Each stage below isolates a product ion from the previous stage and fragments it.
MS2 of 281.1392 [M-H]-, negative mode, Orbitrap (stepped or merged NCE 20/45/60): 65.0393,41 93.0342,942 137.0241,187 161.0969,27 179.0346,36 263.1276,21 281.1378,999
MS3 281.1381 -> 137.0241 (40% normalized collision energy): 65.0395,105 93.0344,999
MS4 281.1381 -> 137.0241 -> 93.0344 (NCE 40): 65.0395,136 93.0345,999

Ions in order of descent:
C15H21O5- -(C8H16O2)-> C7H5O3- -(CO2)-> C6H5O-
formula	C15H22O5
class	Prenol lipids / Sesquiterpenoids
smiles	CC(C)(O)CCCC(C)(O)c1ccc(C(=O)O)cc1O
name	Hydroxysydonic acid
